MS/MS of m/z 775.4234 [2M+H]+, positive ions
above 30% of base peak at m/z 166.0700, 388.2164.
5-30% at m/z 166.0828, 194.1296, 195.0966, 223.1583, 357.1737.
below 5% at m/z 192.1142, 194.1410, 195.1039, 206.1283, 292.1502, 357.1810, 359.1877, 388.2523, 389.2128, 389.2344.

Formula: C20H29N5OS
Precursor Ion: C40H59N10O2S2+
Rdbe: 9
Smiles: Cc1c(C2C(CNCc3cnc(C4CCCC4)s3)CC(=O)N2C)cnn1C
Instrument: Bruker timsTOF Pro 2
Collision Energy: 40 eV
Ccs: 284.1
